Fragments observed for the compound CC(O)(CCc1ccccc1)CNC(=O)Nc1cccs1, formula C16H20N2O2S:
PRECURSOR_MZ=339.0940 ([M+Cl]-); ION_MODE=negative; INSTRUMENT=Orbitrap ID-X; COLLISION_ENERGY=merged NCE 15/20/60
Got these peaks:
+++ (above 30% of base peak):
204.102 [C12H14NO2-], 303.117 [C16H19N2O2S-], 339.094
++ (5-30%):
41.998 [CNO-]
